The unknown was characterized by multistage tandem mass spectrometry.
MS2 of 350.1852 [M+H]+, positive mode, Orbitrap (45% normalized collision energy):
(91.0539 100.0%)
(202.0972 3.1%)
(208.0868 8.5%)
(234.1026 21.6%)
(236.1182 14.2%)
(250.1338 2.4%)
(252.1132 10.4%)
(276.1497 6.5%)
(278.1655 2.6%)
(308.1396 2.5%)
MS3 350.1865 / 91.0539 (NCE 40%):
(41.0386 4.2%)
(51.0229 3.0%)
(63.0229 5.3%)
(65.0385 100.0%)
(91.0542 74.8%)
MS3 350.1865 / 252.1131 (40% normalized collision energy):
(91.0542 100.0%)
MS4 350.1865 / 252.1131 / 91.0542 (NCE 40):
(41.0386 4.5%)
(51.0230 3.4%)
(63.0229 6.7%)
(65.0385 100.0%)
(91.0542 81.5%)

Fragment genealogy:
C21H24N3O2+, minus C14H17N3O2 gives C7H7+
C21H24N3O2+, minus C6H10O gives C15H14N3O+, minus C8H7N3O gives C7H7+
1. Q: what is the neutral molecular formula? C21H23N3O2
2. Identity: ethyl 4-[benzyl(propan-2-yl)amino]quinazoline-2-carboxylate
3. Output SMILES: CCOC(=O)c1nc(N(Cc2ccccc2)C(C)C)c2ccccc2n1
